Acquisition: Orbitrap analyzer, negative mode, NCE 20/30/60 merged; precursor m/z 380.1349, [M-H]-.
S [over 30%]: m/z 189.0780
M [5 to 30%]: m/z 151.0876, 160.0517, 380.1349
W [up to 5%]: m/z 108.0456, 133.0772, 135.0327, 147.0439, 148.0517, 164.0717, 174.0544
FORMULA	C19H19N5O4
SMILES	c1cc(NC(=O)N2CCc3nc4cc[nH]n4c(=O)c3C2)ccc1C(=O)OCC
